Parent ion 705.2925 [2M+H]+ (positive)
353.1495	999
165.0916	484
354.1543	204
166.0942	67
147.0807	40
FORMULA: C20H20N2O4
SMILES: COc1ccc(C(CCO)NC(=O)c2c[nH]c(=O)c3ccccc23)cc1
NAME: N-[3-hydroxy-1-(4-methoxyphenyl)propyl]-1-oxo-1,2-dihydroisoquinoline-4-carboxamide
INSTRUMENT: Bruker timsTOF Pro 2
COLLISION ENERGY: 20 eV
CCS: 253.9
